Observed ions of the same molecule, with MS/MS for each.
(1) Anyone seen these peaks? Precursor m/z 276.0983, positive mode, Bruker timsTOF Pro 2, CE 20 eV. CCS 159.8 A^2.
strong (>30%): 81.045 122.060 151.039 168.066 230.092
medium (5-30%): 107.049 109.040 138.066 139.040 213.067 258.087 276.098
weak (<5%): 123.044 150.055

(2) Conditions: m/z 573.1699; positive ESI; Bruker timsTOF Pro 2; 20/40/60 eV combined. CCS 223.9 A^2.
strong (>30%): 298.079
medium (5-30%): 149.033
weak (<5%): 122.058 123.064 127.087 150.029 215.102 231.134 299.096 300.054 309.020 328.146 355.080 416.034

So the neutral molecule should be 275.0910 from 276.0983 as [M+H]+; 275.0903 from 573.1699 as [2M+Na]+.
Q: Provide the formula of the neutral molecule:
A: C13H13N3O4
Q: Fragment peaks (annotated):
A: from the [2M+Na]+ precursor, 298.079 C13H13N3NaO4+
Q: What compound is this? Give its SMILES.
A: O=C(O)C1c2ccoc2CCN1C(=O)Cc1ccn[nH]1
